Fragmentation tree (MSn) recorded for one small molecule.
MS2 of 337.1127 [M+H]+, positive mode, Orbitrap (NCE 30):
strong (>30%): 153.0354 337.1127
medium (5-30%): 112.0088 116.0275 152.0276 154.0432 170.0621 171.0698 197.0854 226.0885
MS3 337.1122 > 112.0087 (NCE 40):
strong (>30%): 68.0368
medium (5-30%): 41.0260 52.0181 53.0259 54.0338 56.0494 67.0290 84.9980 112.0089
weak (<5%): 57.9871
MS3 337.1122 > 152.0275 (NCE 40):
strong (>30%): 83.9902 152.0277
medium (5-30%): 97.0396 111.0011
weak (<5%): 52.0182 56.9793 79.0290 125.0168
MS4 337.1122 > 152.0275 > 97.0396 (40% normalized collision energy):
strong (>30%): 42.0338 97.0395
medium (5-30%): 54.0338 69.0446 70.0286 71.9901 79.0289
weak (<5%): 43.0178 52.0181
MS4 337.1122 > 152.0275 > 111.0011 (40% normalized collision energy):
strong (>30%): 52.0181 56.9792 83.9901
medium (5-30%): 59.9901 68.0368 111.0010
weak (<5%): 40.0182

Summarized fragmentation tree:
C15H18FN4O2S+ -(C11H14FN2O2)-> C4H4N2S+
C15H18FN4O2S+ -(C9H12FNO2)-> C6H6N3S+ -(C2H3N)-> C4H3N2S+
Q: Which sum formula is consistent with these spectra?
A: C15H17FN4O2S
Q: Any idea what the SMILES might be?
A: Cc1nnc(N2CC(NC(=O)C(C)Oc3ccccc3F)C2)s1
Q: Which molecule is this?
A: 2-(2-Fluorophenoxy)-N-[1-(5-methyl-1,3,4-thiadiazol-2-yl)azetidin-3-yl]propanamide
